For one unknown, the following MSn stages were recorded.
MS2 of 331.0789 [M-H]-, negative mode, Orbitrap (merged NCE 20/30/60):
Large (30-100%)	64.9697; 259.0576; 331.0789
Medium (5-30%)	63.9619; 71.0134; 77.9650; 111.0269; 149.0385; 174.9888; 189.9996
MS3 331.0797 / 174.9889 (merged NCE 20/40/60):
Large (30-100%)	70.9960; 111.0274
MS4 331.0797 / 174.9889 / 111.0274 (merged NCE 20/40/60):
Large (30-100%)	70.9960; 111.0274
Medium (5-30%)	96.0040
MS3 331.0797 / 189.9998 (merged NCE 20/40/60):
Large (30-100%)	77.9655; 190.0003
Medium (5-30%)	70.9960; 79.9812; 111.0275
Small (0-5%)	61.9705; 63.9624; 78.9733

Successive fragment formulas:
C13H19N2O4S2-, minus C7H12N2O2 gives C6H7O2S2-, minus O2S gives C6H7S-
C13H19N2O4S2-, minus C7H11NO2 gives C6H8NO2S2-
1. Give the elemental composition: C13H20N2O4S2
2. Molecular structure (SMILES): Cc1cc(C)c(S(=O)(=O)N2CCN(CCC(=O)O)CC2)s1
